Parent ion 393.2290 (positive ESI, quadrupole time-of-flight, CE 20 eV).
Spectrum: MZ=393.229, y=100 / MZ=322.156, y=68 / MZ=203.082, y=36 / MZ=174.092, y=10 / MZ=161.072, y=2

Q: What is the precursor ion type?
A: [M+H]+
Q: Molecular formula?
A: C23H28N4O2
Q: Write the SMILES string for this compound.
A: Cn1c(=O)n(CCC(=O)NCC(c2ccccc2)N2CCCC2)c2ccccc21
